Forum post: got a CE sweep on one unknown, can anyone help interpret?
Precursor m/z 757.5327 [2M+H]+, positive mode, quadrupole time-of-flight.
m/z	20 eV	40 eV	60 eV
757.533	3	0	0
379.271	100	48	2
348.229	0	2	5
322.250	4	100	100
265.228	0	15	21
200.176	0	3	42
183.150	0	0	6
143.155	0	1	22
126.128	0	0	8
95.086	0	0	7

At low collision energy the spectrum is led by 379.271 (C20H35N4O3+); at high energy, 322.250 (C18H32N3O2+) takes over.
- Major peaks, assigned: 379.271 C20H35N4O3+; 322.250 C18H32N3O2+; 265.228 C16H29N2O+; 200.176 C10H22N3O+; 143.155 C8H19N2+
- Assigned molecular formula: C20H34N4O3
- Assigned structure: CNC(=O)NCC(=O)NCC1CCC(CNC(=O)C2CCC3CC3C2)CC1
